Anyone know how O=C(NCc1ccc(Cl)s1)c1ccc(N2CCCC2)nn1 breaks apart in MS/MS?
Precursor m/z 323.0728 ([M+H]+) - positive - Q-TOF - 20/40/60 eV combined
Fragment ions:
323.0741 100
130.9722 54
193.1088 16
205.1089 8
176.0823 7
138.0013 6
148.0800 5
120.0814 4
150.1030 4
175.0985 3
151.0621 2
87.0004 2
95.0611 2
151.1106 2
287.0964 2
CCS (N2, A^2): 183.5
